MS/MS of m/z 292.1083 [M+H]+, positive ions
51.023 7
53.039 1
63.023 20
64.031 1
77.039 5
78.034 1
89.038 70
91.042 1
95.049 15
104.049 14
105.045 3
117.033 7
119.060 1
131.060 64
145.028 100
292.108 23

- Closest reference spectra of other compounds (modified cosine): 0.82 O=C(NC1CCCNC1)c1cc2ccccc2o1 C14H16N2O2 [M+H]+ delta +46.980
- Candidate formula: C17H13N3O2
- Major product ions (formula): 145.028 C9H5O2+, 131.060 C8H7N2+, 89.038 C7H5+
- What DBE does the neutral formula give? 13
- Substructures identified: amide, benzene ring, furan, imidazole
- Annotated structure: c1(C(=O)NCc2nc3ccccc3[nH]2)coc2ccccc12
- Instrument: Orbitrap ID-X, MSn scans merged into one pseudo-MS2
- Collision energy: stepped or merged NCE 20/30/40/60
